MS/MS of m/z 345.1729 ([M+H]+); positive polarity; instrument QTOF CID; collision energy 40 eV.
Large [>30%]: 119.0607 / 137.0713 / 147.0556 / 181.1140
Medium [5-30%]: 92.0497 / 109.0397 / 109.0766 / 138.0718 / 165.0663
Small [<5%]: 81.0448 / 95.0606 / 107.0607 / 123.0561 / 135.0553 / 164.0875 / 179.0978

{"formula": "C18H21FN4O2", "groups": "amide; aniline nitrogen; benzene ring; piperazine; pyrazole; aryl fluoride", "smiles": "O=C(c1c[nH]nc1C1CCOC1)N1CCN(c2ccc(F)cc2)CC1"}
